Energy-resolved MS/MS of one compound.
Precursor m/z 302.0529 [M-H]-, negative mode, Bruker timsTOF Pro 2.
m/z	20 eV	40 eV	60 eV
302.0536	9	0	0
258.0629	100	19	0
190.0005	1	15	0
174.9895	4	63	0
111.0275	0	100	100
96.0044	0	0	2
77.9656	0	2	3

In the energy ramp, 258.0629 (C11H16NO2S2-) starts as the base peak and 111.0275 (C6H7S-) ends as it.
Assign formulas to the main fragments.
258.0629 C11H16NO2S2-, 190.0005 C6H8NO2S2-, 174.9895 C6H7O2S2-, 111.0275 C6H7S-
Proposed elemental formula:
C12H17NO4S2
What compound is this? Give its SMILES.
CCc1ccc(S(=O)(=O)N2CC(C)C(C(=O)O)C2)s1
